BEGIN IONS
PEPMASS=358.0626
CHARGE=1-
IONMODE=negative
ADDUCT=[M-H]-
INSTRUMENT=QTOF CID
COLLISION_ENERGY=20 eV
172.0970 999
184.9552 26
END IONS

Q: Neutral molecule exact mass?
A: 359.0691
Q: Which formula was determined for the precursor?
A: C16H18Cl2NO4-
Q: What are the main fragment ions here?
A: 172.0970 C8H14NO3-
Q: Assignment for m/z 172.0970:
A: C8H14NO3-
Q: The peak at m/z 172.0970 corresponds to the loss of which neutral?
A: C8H4Cl2O
Q: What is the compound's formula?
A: C16H19Cl2NO4
Q: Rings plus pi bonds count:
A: 7
Q: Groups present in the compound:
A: carboxylic acid; amide; benzene ring; aryl chloride
Q: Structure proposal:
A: O=C(O)CCN(C(=O)Cc1cc(Cl)ccc1Cl)C1CCOCC1
